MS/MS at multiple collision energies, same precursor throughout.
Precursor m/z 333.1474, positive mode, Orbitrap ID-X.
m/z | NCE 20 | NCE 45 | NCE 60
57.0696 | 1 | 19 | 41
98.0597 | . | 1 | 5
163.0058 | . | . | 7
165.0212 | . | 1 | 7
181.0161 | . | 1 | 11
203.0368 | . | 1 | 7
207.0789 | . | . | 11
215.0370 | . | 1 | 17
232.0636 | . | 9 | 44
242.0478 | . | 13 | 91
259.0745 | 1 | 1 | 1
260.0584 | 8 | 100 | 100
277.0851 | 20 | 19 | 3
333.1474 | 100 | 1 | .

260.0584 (C13H11ClN3O+) becomes the base peak at high energy, while 333.1474 (C17H22ClN4O+) holds that role at low energy.
1. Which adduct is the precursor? [M+H]+
2. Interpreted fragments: 277.0851 C13H14ClN4O+; 260.0584 C13H11ClN3O+; 242.0478 C13H9ClN3+; 232.0636 C12H11ClN3+; 215.0370 C12H8ClN2+; 207.0789 C13H9N3+; 57.0696 C4H9+
3. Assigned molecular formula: C17H21ClN4O
4. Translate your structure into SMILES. CC(C)(C)NC(=O)C1CCN(c2cnc3cc(Cl)ccc3n2)C1
